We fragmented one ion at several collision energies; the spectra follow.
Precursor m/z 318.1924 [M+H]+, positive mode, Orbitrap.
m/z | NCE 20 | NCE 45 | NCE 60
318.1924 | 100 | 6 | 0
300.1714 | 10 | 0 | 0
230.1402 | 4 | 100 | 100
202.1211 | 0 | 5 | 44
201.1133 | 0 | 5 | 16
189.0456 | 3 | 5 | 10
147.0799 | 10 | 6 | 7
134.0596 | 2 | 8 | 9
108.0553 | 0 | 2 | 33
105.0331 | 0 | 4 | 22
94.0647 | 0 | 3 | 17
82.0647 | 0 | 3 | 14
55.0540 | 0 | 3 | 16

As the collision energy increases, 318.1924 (C16H24N5O2+) gives way to 230.1402 (C12H16N5+) as the dominant ion.
Which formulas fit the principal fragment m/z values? 230.1402 C12H16N5+; 202.1211 C11H14N4+; 201.1133 C11H13N4+; 82.0647 C5H8N+; 55.0540 C4H7+
What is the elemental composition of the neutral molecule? C16H23N5O2
Write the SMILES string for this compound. CC(C)OCC(=O)Nc1c(-c2cnn(C)c2)nc2n1CCCC2
